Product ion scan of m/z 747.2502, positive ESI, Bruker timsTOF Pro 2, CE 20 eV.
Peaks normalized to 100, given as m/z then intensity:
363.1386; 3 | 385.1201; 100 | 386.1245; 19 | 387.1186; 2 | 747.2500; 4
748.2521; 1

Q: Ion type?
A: [2M+Na]+
Q: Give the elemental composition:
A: C18H22N2O4S
